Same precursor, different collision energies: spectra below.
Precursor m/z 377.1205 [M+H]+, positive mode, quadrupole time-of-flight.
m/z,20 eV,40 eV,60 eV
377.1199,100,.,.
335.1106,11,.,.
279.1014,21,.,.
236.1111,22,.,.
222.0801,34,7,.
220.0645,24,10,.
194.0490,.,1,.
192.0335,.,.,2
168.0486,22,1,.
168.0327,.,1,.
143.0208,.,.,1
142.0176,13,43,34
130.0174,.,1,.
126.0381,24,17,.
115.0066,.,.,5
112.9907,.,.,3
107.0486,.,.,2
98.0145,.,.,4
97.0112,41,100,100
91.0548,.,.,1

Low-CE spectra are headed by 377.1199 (C18H22ClN4OS+); high-CE spectra are headed by 97.0112 (C5H5S+).
Fragments: 335.1106 C16H20ClN4S+; 279.1014 C13H16ClN4O+; 236.1111 C13H18NOS+; 222.0801 C11H13ClN3+; 220.0645 C11H11ClN3+; 168.0486 C8H10NOS+; 142.0176 C5H5ClN3+; 126.0381 C6H8NS+
Formula: C18H21ClN4OS
Smiles: CC(=O)N(Cc1ccsc1)C1CC12CCN(c1ncc(Cl)cn1)CC2
Name: N-[6-(5-chloropyrimidin-2-yl)-6-azaspiro[2.5]octan-1-yl]-N-[(thiophen-3-yl)methyl]acetamide
